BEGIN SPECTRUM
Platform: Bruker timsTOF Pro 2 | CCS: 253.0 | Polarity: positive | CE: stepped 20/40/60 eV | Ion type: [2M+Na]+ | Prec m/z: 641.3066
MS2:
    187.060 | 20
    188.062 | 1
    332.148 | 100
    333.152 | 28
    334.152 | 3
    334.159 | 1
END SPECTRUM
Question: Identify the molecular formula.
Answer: C17H19N5O
Question: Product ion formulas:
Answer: 332.148 C17H19N5NaO+; 187.060 C7H8N4NaO+
Question: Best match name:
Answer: 3-phenyl-N-({5H,6H,7H-pyrrolo[2,1-c][1,2,4]triazol-3-yl}methyl)-2,5-dihydro-1H-pyrrole-1-carboxamide
Question: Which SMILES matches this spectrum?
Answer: C(=O)(NCc1nnc2n1CCC2)N1CC=C(c2ccccc2)C1
